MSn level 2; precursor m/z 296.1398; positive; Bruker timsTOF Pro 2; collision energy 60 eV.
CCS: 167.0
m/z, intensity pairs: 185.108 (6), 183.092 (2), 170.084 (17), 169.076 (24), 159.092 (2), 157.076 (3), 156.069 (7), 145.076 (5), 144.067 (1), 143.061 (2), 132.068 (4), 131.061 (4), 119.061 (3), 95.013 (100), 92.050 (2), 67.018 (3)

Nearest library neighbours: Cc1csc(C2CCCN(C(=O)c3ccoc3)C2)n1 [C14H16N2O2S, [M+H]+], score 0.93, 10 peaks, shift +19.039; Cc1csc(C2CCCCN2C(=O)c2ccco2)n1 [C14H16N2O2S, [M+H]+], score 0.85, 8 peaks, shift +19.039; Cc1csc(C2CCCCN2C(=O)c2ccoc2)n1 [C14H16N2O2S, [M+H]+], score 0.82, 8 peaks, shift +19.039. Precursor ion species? [M+H]+. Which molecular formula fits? C17H17N3O2. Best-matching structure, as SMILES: O=C(c1ccoc1)N1CCCC(c2nc3ccccc3[nH]2)C1. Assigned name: 2-[1-(furan-3-carbonyl)piperidin-3-yl]-1H-1,3-benzodiazole.
